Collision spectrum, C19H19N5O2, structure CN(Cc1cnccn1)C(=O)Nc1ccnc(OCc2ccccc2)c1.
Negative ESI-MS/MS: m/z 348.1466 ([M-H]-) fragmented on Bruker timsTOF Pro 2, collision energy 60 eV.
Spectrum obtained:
[79.0302,0.12]|[94.0297,0.11]|[108.0330,0.25]|[119.0257,0.51]|[121.0408,0.15]|[135.0201,0.11]|[172.0520,0.46]|[199.0627,1.00]
Ion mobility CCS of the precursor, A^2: 194.9
